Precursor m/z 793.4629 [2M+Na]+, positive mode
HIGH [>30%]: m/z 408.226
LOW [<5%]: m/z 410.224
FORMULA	C22H31N3O3
FRAGMENTS	408.226 C22H31N3NaO3+
INSTRUMENT	Bruker timsTOF Pro 2
COLLISION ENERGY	20 eV
CCS	282.1
